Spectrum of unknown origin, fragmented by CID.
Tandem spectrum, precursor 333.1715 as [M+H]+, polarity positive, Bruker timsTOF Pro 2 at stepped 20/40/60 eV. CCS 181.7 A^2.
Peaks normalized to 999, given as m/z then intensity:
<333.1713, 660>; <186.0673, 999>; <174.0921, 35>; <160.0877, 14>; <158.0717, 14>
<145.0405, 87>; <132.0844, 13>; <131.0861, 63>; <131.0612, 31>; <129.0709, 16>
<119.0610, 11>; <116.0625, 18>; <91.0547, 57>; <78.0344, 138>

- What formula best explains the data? C20H20N4O
- What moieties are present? amide; benzene ring; pyridine; pyrazole
- Identify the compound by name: 1-methyl-2-[5-methyl-1-(pyridin-2-yl)-1H-pyrazole-4-carbonyl]-1,2,3,4-tetrahydroisoquinoline
- 2D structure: c1ccc2c(c1)CCN(C(=O)c1cnn(-c3ccccn3)c1C)C2C
